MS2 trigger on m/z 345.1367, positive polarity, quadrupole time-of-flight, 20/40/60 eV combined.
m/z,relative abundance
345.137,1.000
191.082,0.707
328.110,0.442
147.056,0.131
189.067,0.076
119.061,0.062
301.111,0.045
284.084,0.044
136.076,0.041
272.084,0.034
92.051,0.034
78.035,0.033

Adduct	[M+H]+
Neutral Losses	H3N (ammonia) to 328.110
Formula	C17H17FN4O3
Smiles	NC(=O)c1ccc(F)c(NC(=O)c2ccc(N3CCOCC3)nc2)c1
